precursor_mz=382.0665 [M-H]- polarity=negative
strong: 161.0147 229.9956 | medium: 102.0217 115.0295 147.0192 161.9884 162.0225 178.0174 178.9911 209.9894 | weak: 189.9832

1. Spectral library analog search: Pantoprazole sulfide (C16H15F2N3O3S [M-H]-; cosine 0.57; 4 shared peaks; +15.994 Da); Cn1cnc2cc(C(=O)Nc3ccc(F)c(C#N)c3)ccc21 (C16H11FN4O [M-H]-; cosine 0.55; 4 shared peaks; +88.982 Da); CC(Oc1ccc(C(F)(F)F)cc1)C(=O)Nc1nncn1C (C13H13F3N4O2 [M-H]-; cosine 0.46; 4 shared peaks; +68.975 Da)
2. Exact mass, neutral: 383.0751
3. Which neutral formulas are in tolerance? C13H15FN7O2PS (+2.1 ppm), C16H15F2N3O4S (-3.5 ppm), C10H23ClFN3O5S2 (-3.6 ppm); 83 CHNOPSFCl formulas within 5 ppm
4. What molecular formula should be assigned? C16H15F2N3O4S
5. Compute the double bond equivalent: 10
6. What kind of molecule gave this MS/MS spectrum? Sulfinylbenzimidazoles
7. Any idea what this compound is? pantoprazole
8. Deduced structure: COc1ccnc(C[S+]([O-])c2nc3ccc(OC(F)F)cc3[nH]2)c1OC
9. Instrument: Orbitrap ID-X
10. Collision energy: NCE 60%
